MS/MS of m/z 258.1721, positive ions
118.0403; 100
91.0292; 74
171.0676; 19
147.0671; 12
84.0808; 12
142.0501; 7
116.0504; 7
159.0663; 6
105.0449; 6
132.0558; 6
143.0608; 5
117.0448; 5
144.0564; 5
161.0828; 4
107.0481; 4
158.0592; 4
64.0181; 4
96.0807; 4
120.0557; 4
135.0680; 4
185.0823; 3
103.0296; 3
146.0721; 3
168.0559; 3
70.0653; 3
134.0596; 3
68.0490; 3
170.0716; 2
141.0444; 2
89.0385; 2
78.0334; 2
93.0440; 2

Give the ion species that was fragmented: [M+H]+
What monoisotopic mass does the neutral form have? 257.1640
Chemical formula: C14H19N5
Structural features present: tertiary amine; nitrile; pyridine; pyrrolidine
Annotation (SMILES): N#Cc1ccc(N2CCC(N3CCCC3)C2)nc1N
Which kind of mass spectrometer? Bruker timsTOF Pro 2
Energy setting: 60 eV
CCS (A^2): 160.1
